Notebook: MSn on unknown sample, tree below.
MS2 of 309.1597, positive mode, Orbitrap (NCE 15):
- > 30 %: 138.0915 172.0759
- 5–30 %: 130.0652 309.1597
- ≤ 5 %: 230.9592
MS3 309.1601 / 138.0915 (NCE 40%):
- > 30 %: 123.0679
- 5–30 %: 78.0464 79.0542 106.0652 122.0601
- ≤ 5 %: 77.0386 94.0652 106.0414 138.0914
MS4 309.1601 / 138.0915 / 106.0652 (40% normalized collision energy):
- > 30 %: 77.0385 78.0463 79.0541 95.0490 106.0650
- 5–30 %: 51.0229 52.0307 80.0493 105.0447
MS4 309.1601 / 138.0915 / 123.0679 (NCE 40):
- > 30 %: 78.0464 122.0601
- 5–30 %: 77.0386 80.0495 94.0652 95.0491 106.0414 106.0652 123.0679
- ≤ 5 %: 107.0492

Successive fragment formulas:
C19H21N2O2+, minus C11H9NO gives C8H12NO+, minus CH4O gives C7H8N+
C19H21N2O2+, minus C11H9NO gives C8H12NO+, minus CH3 gives C7H9NO+
{"adduct": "[M+H]+", "formula": "C19H20N2O2", "smiles": "COc1ccc(C)cc1NC(=O)CCc1cccc2[nH]ccc12", "name": "3-(1H-INDOL-4-YL)-N-(2-METHOXY-5-METHYLPHENYL)PROPANAMIDE"}
